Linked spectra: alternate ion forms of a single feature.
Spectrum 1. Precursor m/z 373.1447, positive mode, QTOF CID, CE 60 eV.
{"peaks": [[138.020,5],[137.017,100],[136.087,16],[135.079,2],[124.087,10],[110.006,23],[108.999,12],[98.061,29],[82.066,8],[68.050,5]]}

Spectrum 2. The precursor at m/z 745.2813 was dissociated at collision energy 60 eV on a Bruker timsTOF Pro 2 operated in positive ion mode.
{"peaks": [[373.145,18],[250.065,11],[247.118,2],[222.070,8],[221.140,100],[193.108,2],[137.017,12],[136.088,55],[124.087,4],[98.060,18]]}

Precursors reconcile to 372.1374 from 373.1447 as [M+H]+; 372.1370 from 745.2813 as [2M+H]+.
{"formula": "C17H20N6O2S", "fragments": "from the [M+H]+ precursor, 137.017 C6H5N2S+; 136.087 C7H10N3+; 124.087 C6H10N3+; 98.061 C5H8NO+; 82.066 C5H8N+", "smiles": "Cn1c(CN2CCOCC2c2nc(-c3cccs3)no2)nnc1C1CC1", "name": "4-[(5-cyclopropyl-4-methyl-4H-1,2,4-triazol-3-yl)methyl]-3-[3-(thiophen-2-yl)-1,2,4-oxadiazol-5-yl]morpholine"}
